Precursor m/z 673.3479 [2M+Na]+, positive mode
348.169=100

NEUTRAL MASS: 325.1790
FORMULA: C19H23N3O2
INSTRUMENT: Bruker timsTOF Pro 2
COLLISION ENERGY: 40 eV
CCS: 251.9
